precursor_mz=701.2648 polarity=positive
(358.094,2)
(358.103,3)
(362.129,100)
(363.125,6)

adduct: [2M+Na]+
neutral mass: 339.1383
formula: C19H18FN3O2
rdbe: 12
instrument: Bruker timsTOF Pro 2
collision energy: 20 eV
ccs: 252.4
